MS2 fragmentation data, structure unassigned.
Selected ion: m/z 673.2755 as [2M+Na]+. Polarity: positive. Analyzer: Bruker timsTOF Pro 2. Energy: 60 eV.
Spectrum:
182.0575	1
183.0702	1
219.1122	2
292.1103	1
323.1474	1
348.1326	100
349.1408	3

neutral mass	325.1426
precursor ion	C36H38N6NaO6+
fragments	348.1326 C18H19N3NaO3+
formula	C18H19N3O3
rdbe	11
groups	amide, alcohol, benzene ring, furan, pyrazole
smiles	O=C(NCC1(CO)CCC1)c1c[nH]nc1-c1cc2ccccc2o1
name	3-(1-benzofuran-2-yl)-N-{[1-(hydroxymethyl)cyclobutyl]methyl}-1H-pyrazole-4-carboxamide
